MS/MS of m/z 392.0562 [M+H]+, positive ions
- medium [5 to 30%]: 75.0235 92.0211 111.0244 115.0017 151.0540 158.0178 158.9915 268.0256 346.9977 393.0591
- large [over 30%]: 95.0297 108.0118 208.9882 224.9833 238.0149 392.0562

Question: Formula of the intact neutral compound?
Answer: C11H16F3N3O5S2
Question: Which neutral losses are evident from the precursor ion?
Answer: C2H7N (dimethylamine or ethylamine) to 346.9977
Question: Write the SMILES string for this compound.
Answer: CN(C)S(=O)(=O)NCCNS(=O)(=O)c1ccccc1OC(F)(F)F
Question: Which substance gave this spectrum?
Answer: dimethyl({2-[2-(trifluoromethoxy)benzenesulfonamido]ethyl}sulfamoyl)amine
Question: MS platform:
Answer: Bruker timsTOF Pro 2
Question: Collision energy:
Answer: stepped 20/40/60 eV
Question: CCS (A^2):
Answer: 172.9
